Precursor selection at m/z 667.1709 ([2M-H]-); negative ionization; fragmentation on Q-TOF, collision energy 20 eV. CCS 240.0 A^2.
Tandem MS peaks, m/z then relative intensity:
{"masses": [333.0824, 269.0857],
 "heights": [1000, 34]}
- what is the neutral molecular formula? C12H13F3N4O4
- For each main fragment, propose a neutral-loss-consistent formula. 269.0857 C11H11F2N4O2-
- Functional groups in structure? carboxylic acid; amide; lactam; pyrazole; trifluoromethyl
- What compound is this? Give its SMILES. FC(F)(F)CN1CC(C(=O)Nc2ccn(CC(=O)O)n2)CC1=O
